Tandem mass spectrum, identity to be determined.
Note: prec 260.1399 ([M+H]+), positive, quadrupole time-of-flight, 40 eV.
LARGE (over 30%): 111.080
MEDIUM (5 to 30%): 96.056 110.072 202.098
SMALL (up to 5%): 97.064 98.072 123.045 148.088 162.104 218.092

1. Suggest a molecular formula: C14H17N3O2
2. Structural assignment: C=CCOc1ccc(OCc2nnc(C)n2C)cc1
